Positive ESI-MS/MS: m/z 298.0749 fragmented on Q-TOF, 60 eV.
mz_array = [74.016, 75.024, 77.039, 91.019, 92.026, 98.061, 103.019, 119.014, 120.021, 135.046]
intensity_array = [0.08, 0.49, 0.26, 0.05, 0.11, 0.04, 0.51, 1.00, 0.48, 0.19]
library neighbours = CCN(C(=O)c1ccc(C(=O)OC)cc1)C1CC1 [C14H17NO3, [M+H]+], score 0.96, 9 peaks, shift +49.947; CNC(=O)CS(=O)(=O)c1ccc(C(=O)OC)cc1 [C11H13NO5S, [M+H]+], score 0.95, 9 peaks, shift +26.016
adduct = [M+H]+
candidate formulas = C13H15NO5S (+1.8 ppm), C15H12N3O2P (+3.1 ppm), C11H18ClFNO3P (-6.9 ppm), C6H15F3N3O5P (-8.5 ppm); 45 CHNOPSFCl formulas within 10 ppm
formula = C13H15NO5S
fragments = 120.021 C7H4O2+; 119.014 C7H3O2+; 103.019 C7H3O+; 92.026 C6H4O+; 91.019 C6H3O+; 77.039 C6H5+; 75.024 C6H3+; 74.016 C6H2+
